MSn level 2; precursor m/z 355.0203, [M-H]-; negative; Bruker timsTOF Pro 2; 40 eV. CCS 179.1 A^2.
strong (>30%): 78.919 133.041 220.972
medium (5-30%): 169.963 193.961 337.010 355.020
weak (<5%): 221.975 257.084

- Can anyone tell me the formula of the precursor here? C16H12BrN4O-
- Which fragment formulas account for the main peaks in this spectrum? 337.010 C16H10BrN4-, 220.972 C9H6BrN2-, 133.041 C7H5N2O-, 78.919 Br-
- Suggest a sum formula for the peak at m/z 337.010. C16H10BrN4-
- Which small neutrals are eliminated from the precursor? H2O (water) to 337.010
- Determine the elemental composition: C16H13BrN4O
- How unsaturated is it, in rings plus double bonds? 12
- Assigned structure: c1cc(-n2cc(Br)cn2)ccc1C(=O)Nc1cccnc1C
- Compound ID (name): 4-(4-bromo-1H-pyrazol-1-yl)-N-(2-methylpyridin-3-yl)benzamide
